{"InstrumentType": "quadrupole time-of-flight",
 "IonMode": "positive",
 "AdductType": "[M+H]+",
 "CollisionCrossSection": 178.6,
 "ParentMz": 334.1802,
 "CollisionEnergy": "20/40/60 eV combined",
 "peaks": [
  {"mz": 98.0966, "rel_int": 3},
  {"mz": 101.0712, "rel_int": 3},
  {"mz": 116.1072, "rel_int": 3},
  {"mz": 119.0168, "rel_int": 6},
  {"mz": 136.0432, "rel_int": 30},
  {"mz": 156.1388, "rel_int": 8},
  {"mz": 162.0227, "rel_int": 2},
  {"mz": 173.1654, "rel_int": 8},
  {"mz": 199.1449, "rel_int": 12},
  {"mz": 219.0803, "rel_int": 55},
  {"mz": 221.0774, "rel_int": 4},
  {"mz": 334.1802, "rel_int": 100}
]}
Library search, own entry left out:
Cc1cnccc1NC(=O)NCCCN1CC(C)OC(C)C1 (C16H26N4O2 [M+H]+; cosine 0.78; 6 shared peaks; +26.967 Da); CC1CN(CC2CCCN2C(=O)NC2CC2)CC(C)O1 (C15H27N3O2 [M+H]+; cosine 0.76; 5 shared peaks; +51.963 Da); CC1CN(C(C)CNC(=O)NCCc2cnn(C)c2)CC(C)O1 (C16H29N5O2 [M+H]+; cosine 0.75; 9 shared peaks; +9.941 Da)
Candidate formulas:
C15H23N7S (-1.9 ppm), C14H27N3O4S (+2.1 ppm), C17H26F3NS (-2.6 ppm), C11H25F2N3O6 (+5.3 ppm), C14H24FN3O5 (+8.8 ppm); 32 CHNOPSFCl formulas within 10 ppm
Formula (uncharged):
C14H27N3O4S
State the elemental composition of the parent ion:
C14H28N3O4S+
Label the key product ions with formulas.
219.0803 C8H15N2O3S+; 199.1449 C10H19N2O2+; 173.1654 C9H21N2O+; 156.1388 C9H18NO+; 136.0432 C4H10NO2S+; 119.0168 C4H7O2S+; 98.0966 C6H12N+
Q: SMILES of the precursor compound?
CC1CN(C(C)CNC(=O)NC2CCS(=O)(=O)C2)CC(C)O1
